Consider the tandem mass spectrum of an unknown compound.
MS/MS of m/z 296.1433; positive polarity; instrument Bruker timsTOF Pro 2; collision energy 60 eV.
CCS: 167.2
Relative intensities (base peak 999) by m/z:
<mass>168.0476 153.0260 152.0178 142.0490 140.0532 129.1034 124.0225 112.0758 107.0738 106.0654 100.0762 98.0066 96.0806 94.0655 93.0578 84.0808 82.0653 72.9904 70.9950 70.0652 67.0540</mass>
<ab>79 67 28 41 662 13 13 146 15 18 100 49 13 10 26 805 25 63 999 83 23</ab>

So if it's [M+H]+, the molecule itself is 296.1433 - 1.0073 = 295.1360 Da.
Of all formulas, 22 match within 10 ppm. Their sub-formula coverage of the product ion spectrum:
C11H22FN3O3S -1.9 ppm, 95%
C14H21N3O2S +2.0 ppm, 97%
C9H22ClN7S +4.8 ppm, 93%
C11H19F2N3O4 +5.6 ppm, 95%
Both C14H21N3O2S and C11H19F2N3O4 account for the product ions equally. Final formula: C14H21N3O2S (+2.0 ppm, RDBE 6).
Peak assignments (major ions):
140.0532 C7H10NS+, loss of C7H12N2O2
112.0758 C6H10NO+, loss of C8H12N2OS
100.0762 C5H10NO+, loss of C9H12N2OS
84.0808 C5H10N+, loss of C9H12N2O2S; tetrahydropyridinium (piperidine type)
70.0652 C4H8N+, loss of C10H14N2O2S
Solution: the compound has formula C14H21N3O2S and SMILES C(C(=O)N1CCCC(C(N)=O)C1)c1csc(C(C)C)n1.
